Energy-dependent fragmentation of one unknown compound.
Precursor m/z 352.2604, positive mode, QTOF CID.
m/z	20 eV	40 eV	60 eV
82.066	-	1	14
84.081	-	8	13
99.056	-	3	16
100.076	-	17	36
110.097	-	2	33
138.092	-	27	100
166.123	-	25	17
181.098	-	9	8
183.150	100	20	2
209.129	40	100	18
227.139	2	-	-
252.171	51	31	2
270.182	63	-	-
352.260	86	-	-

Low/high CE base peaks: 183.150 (C10H19N2O+) / 138.092 (C8H12NO+).
adduct: [M+H]+
formula: C19H33N3O3
smiles: O=C(NCCOC1CCCCC1)N1CCC(N2CCCCC2=O)CC1
